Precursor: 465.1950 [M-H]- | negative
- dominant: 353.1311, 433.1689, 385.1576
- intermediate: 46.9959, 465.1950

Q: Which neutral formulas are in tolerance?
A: C18H37Cl2FN2O6 (+2.2 ppm), C19H37F3O5S2 (-2.5 ppm), C16H34Cl2F2N6O3 (-3.2 ppm), C25H30N4O3S (-3.4 ppm), C13H36ClN8O4PS (+3.5 ppm); 112 CHNOPSFCl formulas within 5 ppm
Q: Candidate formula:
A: C25H30N4O3S
Q: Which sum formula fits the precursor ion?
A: C25H29N4O3S-
Q: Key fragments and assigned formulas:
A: 433.1689 C24H25N4O2S-; 385.1576 C21H25N2O3S-; 46.9959 CH3S-
Q: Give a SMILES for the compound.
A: COC(=O)C(CCSC)NC(=O)c1ccc(CNCc2cnc[nH]2)cc1-c1ccccc1C
Q: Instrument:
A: Orbitrap ID-X
Q: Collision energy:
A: merged NCE 20/30/60
